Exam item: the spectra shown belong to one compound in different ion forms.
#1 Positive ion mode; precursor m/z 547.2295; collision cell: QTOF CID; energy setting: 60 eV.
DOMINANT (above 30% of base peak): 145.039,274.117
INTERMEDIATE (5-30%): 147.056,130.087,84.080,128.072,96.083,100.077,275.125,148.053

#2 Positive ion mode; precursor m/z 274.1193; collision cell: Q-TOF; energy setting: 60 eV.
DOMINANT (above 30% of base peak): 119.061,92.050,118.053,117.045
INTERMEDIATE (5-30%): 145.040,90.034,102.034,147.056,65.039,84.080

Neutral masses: 273.1111 from 547.2295 as [2M+H]+, 273.1120 from 274.1193 as [M+H]+.
- What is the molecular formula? C14H15N3O3
- Which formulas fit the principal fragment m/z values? from the [M+H]+ precursor, 145.040 C8H5N2O+; 119.061 C7H7N2+; 118.053 C7H6N2+; 117.045 C7H5N2+; 92.050 C6H6N+
- Please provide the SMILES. O=C(O)C1CCCN(C(=O)c2c[nH]c3ncccc23)C1
